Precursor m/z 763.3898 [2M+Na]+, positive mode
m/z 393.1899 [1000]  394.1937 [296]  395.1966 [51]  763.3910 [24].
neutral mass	370.2005
formula	C20H26N4O3
fragments	393.1899 C20H26N4NaO3+
instrument	Bruker timsTOF Pro 2
collision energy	20 eV
ccs	280.7
